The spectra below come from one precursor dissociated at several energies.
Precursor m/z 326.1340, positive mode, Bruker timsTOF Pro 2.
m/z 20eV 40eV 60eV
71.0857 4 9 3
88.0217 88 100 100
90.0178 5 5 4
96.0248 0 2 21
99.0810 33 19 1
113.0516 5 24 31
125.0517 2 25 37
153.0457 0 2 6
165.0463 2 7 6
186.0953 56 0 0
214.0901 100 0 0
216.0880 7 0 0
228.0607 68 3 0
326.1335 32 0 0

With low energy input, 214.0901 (C10H16NO2S+) is the prominent product ion; with high energy input, 88.0217 (C3H6NS+) is.
By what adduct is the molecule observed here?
[M+H]+
Fragment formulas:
228.0607 C9H11FN3OS+, 214.0901 C10H16NO2S+, 186.0953 C9H16NOS+, 125.0517 C6H6FN2+, 113.0516 C5H6FN2+, 99.0810 C6H11O+, 96.0248 C5H3FN+, 88.0217 C3H6NS+
Give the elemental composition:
C15H20FN3O2S
Inferred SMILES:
CC(C)(C)CC(=O)N1CSCC1C(=O)Nc1ccc(F)cn1
